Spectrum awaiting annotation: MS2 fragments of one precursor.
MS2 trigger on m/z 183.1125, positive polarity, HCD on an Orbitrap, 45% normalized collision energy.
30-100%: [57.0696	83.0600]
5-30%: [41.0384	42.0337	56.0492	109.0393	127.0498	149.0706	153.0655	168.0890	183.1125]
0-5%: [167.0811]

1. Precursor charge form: [M+H]+
2. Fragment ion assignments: 168.0890 C8H12N2O2+; 153.0655 C7H9N2O2+; 149.0706 C8H9N2O+; 127.0498 C5H7N2O2+; 109.0393 C5H5N2O+; 83.0600 C4H7N2+; 57.0696 C4H9+; 41.0384 C3H5+
3. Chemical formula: C9H14N2O2
4. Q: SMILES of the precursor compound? Cn1cc(C(=O)O)c(C(C)(C)C)n1
